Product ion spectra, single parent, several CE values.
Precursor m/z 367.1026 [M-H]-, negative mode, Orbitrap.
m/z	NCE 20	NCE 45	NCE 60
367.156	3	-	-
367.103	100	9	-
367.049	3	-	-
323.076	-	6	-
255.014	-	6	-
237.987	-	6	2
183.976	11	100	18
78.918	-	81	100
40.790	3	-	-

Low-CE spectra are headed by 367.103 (C17H24BrN2O2-); high-CE spectra are headed by 78.918 (Br-).
1. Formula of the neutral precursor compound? C17H25BrN2O2
2. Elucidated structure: Cc1cc(NC(=O)C(C)N2CCCC(C(C)O)C2)ccc1Br
